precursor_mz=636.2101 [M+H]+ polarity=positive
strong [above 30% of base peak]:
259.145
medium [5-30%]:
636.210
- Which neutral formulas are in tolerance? C29H32F3N5O6S (+0.4 ppm), C23H34FN7O11S (+1.1 ppm), C20H35F6N5O9S (-5.0 ppm); 430 CHNOPSFCl formulas within 5 ppm
- Elemental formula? C29H32F3N5O6S
- Notes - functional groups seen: lactam, imide, sulfonamide, urea, benzene ring, piperidine, trifluoromethyl
- Translate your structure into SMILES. Cc1cc(N2C(=O)NC(=O)C2(C)C)cc(C)c1CCS(=O)(=O)N1CCC2(CC1)N=C(c1ccc(OC(F)(F)F)cc1)NC2=O
- MS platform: Orbitrap ID-X
- Energy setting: NCE 20
